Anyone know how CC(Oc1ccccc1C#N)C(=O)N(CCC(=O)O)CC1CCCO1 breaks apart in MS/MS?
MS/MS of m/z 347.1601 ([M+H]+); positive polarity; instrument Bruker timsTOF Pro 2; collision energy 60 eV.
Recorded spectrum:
67.055 10 C5H7+
70.066 15 C4H8N+
77.040 12 C6H5+
84.082 17 C5H10N+
85.066 26 C5H9O+
91.055 53 C7H7+
92.050 10 C6H6N+
96.081 10 C6H10N+
102.034 31 C7H4N+
110.061 14 C6H8NO+
112.076 15 C6H10NO+
119.050 14 C8H7O+
120.045 64 C7H6NO+
128.071 12 C6H10NO2+
128.108 70 C7H14NO+
146.061 100 C9H8NO+
Collision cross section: 177.2
